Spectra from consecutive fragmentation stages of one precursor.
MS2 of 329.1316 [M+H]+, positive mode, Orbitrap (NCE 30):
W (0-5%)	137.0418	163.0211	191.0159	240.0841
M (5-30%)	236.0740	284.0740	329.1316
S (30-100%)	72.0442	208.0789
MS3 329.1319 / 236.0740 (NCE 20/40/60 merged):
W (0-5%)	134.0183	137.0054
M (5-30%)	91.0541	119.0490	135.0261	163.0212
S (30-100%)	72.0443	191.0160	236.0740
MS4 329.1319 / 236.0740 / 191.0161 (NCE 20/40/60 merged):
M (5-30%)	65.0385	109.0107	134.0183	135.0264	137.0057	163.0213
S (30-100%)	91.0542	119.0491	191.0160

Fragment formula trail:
C18H21N2O2S+, minus C6H7N gives C12H14NO2S+, minus C2H7N gives C10H7O2S+
formula	C18H20N2O2S
name	N2,N2-DIMETHYL-N5-PHENYL-4,5,6,7-TETRAHYDRO-1-BENZOTHIOPHENE-2,5-DICARBOXAMIDE
smiles	CN(C)C(=O)c1cc2c(s1)CCC(C(=O)Nc1ccccc1)C2
